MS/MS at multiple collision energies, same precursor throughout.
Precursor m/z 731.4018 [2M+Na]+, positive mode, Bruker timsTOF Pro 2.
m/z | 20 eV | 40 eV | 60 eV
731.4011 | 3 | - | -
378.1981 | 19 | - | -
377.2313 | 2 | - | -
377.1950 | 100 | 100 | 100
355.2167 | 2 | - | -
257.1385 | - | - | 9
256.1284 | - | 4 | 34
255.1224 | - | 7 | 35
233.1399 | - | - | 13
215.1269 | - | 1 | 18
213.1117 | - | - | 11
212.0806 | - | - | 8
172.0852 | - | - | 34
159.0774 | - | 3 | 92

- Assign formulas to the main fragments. 377.1950 C20H26N4NaO2+, 255.1224 C12H16N4NaO+, 233.1399 C12H17N4O+, 215.1269 C10H16N4Na+, 172.0852 C8H11N3Na+, 159.0774 C9H12NaO+
- what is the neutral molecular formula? C20H26N4O2
- What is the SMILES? Cc1cccc(C)c1OCC(=O)N1CCCC1c1ccc(N(C)C)nn1
- Compound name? 1-{2-[6-(dimethylamino)pyridazin-3-yl]pyrrolidin-1-yl}-2-(2,6-dimethylphenoxy)ethan-1-one
